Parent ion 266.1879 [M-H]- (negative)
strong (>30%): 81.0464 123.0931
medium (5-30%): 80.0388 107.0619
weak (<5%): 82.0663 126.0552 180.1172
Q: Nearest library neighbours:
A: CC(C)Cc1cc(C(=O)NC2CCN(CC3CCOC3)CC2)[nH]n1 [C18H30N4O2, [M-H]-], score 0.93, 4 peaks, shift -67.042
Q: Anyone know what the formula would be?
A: C14H25N3O2
Q: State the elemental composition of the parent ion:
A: C14H24N3O2-
Q: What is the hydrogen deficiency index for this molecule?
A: 4
Q: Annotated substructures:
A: amide; alcohol; pyrazole
Q: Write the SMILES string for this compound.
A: CCCC(C)(O)CNC(=O)c1cc(CC(C)C)n[nH]1
Q: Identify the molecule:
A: N-(2-hydroxy-2-methylpentyl)-3-(2-methylpropyl)-1H-pyrazole-5-carboxamide
Q: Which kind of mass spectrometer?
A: Bruker timsTOF Pro 2
Q: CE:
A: 40 eV
Q: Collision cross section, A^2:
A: 174.2
